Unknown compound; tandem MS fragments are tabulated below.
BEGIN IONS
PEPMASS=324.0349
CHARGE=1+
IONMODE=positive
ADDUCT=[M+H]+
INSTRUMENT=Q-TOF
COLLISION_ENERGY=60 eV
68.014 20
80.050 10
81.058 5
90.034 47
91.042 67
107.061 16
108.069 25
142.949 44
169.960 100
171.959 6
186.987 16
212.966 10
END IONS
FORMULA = C13H14BrN3O2
RDBE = 8
SMILES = Cc1cnc(NC(=O)c2cc(C(C)C)no2)c(Br)c1
